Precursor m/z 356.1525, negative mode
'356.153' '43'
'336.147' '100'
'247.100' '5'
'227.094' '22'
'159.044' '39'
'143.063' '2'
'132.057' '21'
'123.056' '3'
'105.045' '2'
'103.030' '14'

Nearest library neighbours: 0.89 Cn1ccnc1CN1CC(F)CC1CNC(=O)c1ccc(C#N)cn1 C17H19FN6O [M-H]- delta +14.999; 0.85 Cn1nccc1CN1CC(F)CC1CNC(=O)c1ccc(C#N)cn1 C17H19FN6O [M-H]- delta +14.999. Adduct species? [M-H]-. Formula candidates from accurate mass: C14H25F2NO7 (-0.4 ppm), C18H20FN5O2 (-0.9 ppm), C10H25ClFN9S (-8.0 ppm); 51 CHNOPSFCl formulas within 10 ppm. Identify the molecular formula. C18H20FN5O2. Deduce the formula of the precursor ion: C18H19FN5O2-. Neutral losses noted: FH (hydrogen fluoride) to 336.147. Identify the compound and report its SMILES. Cc1noc(C)c1CN1CC(F)CC1CNC(=O)c1ccc(C#N)cn1. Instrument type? Bruker timsTOF Pro 2. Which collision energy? 20/40/60 eV combined. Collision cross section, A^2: 197.5.
